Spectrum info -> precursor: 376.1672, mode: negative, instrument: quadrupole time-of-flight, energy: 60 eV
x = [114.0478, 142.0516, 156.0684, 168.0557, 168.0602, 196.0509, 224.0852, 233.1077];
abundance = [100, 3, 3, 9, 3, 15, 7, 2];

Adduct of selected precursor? [M-H]-. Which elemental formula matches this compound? C22H23N3O3. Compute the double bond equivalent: 13. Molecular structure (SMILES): O=C(O)C1(CNCc2cn(Cc3ccccc3)nc2-c2ccccc2)COC1.
